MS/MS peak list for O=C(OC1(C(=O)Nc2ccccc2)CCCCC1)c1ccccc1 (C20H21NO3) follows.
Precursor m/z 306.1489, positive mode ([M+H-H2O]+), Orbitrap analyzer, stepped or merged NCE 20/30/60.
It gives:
S (> 30 %): 278.1540,105.0330. M (5–30 %): 306.1488,95.0487. W (≤ 5 %): 77.0382.
